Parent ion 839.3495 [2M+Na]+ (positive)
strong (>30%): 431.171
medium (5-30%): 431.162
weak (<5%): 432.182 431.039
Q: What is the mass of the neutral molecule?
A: 408.1798
Q: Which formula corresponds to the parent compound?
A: C22H24N4O4
Q: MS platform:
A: Bruker timsTOF Pro 2
Q: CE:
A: 20 eV
Q: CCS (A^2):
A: 283.1
